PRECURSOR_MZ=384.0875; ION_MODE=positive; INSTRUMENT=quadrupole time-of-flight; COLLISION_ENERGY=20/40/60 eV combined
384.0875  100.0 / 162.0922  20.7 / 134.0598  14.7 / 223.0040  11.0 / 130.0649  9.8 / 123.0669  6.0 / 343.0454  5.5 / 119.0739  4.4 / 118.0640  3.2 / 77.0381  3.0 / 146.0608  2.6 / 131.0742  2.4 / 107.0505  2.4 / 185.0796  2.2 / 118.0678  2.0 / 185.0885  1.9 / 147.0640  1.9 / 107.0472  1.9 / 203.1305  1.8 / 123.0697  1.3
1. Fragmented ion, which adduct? [M+Na]+
2. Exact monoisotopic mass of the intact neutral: 361.0984
3. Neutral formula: C18H19NO5S
4. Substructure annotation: ester; methoxy; aniline nitrogen; sulfonamide; benzene ring
5. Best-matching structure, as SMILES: C(=O)(OC)c1cccc(S(=O)(=O)N(CC=C)c2ccc(OC)cc2)c1
6. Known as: methyl 3-[(4-methoxyphenyl)(prop-2-en-1-yl)sulfamoyl]benzoate
